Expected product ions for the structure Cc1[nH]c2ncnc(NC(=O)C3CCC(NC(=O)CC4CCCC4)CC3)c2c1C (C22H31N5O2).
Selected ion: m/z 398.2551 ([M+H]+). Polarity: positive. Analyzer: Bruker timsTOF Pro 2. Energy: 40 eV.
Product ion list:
81.070:2 83.086:3 126.092:58 146.072:4 163.098:100 270.171:10 271.166:4
